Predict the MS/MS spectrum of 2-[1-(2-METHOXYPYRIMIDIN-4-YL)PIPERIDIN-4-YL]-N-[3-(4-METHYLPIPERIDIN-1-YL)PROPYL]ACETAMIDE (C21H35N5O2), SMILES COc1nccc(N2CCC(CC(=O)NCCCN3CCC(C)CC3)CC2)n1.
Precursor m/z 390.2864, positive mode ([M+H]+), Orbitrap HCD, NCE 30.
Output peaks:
m/z | интенсивность
:-: | :-:
114.128 | 57
140.107 | 35
140.143 | 24
166.123 | 36
176.082 | 21
190.098 | 38
234.124 | 53
263.150 | 43
277.166 | 825
291.182 | 577
390.287 | 999
